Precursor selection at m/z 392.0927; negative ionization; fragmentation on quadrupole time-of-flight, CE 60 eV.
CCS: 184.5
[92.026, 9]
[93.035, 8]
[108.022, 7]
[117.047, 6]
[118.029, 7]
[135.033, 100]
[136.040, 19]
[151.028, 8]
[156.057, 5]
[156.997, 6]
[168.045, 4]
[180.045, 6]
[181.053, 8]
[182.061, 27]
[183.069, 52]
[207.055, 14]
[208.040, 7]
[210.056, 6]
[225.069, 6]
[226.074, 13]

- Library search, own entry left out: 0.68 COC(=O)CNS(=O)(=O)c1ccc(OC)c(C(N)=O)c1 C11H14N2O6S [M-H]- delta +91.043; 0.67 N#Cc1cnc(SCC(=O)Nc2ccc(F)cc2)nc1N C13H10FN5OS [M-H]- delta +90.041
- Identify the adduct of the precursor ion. [M-H]-
- Exact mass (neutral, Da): 393.0995
- What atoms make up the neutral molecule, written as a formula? C17H19N3O6S
- Identify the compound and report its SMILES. COc1ccc(S(=O)(=O)Nc2ccccc2C(=O)NCCO)cc1C(N)=O
